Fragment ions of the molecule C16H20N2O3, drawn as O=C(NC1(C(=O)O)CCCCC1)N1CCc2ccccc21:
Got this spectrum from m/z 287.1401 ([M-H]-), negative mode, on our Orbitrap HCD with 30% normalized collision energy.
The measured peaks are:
over 30%	168.066
5 to 30%	41.998, 118.066, 125.060
up to 5%	80.050, 287.140
